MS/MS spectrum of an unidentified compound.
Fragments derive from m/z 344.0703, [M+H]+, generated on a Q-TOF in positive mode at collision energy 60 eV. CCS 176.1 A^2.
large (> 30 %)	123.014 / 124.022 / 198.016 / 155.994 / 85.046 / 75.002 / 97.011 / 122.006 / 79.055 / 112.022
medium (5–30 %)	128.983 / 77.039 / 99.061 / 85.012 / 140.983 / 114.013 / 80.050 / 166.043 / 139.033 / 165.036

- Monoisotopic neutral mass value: 343.0625
- Calculated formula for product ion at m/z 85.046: C5H6F+
- Write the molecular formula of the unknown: C14H15F2N3OS2
- What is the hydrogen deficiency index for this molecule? 8
- What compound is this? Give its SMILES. c1(-c2sccc2C)nsc(NC(=O)CC2CCCC2(F)F)n1
